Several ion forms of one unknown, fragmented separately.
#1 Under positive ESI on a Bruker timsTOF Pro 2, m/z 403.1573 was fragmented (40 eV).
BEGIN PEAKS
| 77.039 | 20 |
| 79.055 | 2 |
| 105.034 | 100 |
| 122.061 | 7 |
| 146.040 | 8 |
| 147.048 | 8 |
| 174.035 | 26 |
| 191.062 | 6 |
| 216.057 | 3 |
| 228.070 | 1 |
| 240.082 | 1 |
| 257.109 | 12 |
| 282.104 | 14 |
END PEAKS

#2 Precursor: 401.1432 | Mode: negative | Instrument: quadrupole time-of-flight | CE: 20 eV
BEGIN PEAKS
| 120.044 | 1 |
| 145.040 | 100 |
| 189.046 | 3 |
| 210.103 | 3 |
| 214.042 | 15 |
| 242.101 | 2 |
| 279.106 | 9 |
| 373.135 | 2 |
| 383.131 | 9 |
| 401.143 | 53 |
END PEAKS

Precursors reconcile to 402.1500 from 403.1573 as [M+H]+; 402.1505 from 401.1432 as [M-H]-.
Give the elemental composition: C23H19FN4O2. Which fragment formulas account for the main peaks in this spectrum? from the [M+H]+ precursor, 282.104 C16H13FN3O+; 147.048 C9H6FN+; 146.040 C9H5FN+; 122.061 C7H8NO+; 105.034 C7H5O+. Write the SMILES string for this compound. n1c(C2(NC(=O)c3ccccc3)CCCC2)noc1-c1cnc2c(F)cccc2c1.
